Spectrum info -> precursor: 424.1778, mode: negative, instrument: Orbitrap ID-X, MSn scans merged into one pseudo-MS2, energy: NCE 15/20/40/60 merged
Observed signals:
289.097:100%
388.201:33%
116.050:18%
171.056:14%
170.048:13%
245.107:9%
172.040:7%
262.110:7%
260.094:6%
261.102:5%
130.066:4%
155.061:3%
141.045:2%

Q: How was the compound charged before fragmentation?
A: [M+Cl]-
Q: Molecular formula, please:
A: C24H27N3O2
Q: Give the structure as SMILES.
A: c1ccc(C(=O)Nc2c(C(=O)N3CCC(C)CC3)[nH]c3ccc(C)cc23)cc1C
